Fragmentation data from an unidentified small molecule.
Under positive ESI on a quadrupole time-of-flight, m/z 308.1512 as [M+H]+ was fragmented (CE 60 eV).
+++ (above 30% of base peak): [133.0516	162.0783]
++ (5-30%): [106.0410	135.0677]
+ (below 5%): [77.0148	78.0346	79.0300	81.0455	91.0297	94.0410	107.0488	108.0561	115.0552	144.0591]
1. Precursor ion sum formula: C17H18N5O+
2. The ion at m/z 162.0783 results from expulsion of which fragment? C10H10O
3. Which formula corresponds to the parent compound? C17H17N5O
4. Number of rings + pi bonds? 12
5. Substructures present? phenol, aniline nitrogen, benzene ring, pyrazole, pyrimidine
6. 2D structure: Cn1ncc2c(N3CC=C(c4ccc(O)cc4)CC3)ncnc21
